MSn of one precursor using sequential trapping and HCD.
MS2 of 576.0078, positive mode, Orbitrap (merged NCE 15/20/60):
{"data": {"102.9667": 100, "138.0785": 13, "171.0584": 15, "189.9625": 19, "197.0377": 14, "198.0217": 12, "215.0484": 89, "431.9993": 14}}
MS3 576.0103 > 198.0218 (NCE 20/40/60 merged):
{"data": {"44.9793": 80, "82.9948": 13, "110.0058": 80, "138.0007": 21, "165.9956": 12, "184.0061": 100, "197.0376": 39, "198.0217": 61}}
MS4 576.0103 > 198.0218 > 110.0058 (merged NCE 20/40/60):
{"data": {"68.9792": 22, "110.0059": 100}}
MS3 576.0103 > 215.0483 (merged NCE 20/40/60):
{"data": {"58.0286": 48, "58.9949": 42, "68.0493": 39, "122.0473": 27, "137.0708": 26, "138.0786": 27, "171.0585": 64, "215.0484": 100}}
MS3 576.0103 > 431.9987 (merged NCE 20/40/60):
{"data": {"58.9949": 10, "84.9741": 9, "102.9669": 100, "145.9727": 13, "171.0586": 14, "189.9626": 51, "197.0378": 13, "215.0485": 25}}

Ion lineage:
C17H18N7O8S4+ -(C9H7N5O5S3)-> C8H11N2O3S+
C17H18N7O8S4+ -(C3H4N4OS)-> C14H14N3O7S3+
Adduct: [M+H]+
Formula: C17H17N7O8S4
Smiles: COC1(NC(=O)C2SC(=C(C(N)=O)C(=O)O)S2)C(=O)N2C(C(=O)O)=C(CSc3nnnn3C)CSC21
Name: cefotetan
